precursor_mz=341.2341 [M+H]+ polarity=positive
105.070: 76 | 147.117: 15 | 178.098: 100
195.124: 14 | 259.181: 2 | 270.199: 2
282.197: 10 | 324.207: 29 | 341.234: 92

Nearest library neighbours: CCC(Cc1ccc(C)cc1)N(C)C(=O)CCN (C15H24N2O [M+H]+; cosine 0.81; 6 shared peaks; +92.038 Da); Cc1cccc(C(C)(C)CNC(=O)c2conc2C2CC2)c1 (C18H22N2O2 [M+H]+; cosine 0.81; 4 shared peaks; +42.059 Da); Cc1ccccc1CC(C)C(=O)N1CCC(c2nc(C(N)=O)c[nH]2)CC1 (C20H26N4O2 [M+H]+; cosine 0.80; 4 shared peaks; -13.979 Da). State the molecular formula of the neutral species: C20H28N4O. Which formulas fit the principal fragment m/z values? 324.207 C20H26N3O+; 195.124 C9H15N4O+; 178.098 C9H12N3O+; 147.117 C11H15+; 105.070 C8H9+. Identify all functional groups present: lactam; secondary amine; benzene ring; pyrazole. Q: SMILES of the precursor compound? CCC(Cc1ccc(C)cc1)NC1CCC(=O)NC1c1cnn(C)c1. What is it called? (5R,6S)-6-(1-methyl-1H-pyrazol-4-yl)-5-{[1-(4-methylphenyl)butan-2-yl]amino}piperidin-2-one. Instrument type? Bruker timsTOF Pro 2. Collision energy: 20 eV. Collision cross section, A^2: 185.7.
